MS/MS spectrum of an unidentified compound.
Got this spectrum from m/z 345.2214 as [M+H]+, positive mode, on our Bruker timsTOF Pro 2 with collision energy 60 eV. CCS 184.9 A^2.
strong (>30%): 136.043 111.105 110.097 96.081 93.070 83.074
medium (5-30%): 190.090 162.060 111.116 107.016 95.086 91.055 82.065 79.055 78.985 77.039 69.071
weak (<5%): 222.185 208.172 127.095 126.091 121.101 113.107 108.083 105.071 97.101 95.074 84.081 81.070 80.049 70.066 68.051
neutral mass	344.2134
precursor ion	C17H33N2O3S+
formula	C17H32N2O3S
rdbe	3
smiles	CC1CCC(CC(=O)NC2CCN(CCS(C)(=O)=O)CC2)CC1
